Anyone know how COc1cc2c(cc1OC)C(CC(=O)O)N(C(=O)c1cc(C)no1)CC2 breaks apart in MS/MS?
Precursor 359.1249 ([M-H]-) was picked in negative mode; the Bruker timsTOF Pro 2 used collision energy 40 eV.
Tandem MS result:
162.0691 / 100 C10H10O2-, 285.0897 / 68 C15H13N2O4-, 147.0449 / 65 C9H7O2-, 125.0339 / 41 C5H5N2O2-,
144.0807 / 24 C10H10N-, 215.0943 / 23, 244.0578 / 19, 200.0700 / 15 C12H10NO2-,
228.0686 / 12, 215.1008 / 9, 176.0826 / 8 C11H12O2-, 241.0968 / 8 C14H13N2O2-,
252.0523 / 7, 229.0389 / 6
CCS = 188.1
